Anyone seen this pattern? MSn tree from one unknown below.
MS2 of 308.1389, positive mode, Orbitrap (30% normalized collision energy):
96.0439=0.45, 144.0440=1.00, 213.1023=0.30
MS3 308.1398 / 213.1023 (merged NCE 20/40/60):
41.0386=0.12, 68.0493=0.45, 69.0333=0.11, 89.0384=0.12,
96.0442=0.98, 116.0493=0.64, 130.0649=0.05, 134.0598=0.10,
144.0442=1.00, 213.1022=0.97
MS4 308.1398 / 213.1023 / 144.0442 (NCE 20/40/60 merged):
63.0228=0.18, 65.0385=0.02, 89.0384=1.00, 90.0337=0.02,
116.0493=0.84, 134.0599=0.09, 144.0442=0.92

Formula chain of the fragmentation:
C18H18N3O2+, minus C5H5NO gives C13H13N2O+, minus C4H7N gives C9H6NO+
ADDUCT: [M+H]+
FORMULA: C18H17N3O2
SMILES: n1ccc(OC2CCN(C(=O)c3cc4ccccn4c3)C2)cc1
